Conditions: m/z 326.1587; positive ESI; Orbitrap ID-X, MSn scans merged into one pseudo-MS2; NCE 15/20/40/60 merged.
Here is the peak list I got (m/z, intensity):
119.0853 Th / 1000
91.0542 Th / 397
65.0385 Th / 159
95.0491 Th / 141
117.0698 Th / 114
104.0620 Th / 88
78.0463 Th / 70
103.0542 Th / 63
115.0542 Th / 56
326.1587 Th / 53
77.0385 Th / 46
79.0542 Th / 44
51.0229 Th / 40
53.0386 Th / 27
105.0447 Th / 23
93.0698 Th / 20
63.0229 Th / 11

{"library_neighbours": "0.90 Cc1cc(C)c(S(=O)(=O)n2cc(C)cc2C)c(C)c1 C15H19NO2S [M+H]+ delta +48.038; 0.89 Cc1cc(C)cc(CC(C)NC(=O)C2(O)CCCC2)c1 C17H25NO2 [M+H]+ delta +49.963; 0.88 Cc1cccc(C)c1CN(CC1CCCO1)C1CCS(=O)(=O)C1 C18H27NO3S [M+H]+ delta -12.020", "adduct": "[M+H]+", "candidate_formulas": "C15H18F3N5 (0.0 ppm), C14H25F2NO3S (-2.8 ppm), C16H23NO6 (-3.4 ppm), C12H19F4N5O (-3.5 ppm), C14H22F3NO4 (+4.1 ppm); 14 CHNOPSFCl formulas within 5 ppm", "formula": "C15H18F3N5", "fragments": "119.0853 C9H11+; 117.0698 C9H9+; 91.0542 C7H7+", "groups": "secondary amine; benzene ring; pyrrolidine; trifluoromethyl", "smiles": "Cc1cccc(C)c1Cn1nnc(C2(C(F)(F)F)CCCN2)n1"}
